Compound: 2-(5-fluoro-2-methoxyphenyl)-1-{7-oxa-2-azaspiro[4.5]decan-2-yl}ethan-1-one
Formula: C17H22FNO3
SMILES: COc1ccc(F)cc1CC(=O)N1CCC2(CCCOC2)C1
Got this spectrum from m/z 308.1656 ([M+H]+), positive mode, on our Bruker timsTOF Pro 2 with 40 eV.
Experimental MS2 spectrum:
Strong (above 30% of base peak): 109.046 [C7H6F+] / 139.056 [C8H8FO+] / 142.123 [C8H16NO+]
Medium (5-30%): 111.061 [C7H8F+]
Weak (below 5%): 83.030 [C5H4F+] / 96.082 [C6H10N+] / 124.113 [C8H14N+] / 308.166 [C17H23FNO3+]
